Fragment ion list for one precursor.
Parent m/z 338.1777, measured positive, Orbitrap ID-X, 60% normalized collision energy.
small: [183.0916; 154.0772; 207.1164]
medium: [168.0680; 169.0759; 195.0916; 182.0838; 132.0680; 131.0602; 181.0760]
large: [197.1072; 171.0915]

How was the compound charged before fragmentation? [M+H]+. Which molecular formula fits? C19H20FN5. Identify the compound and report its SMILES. CCc1ncnc(N2CCC(c3ccc4cccnc4n3)CC2)c1F.
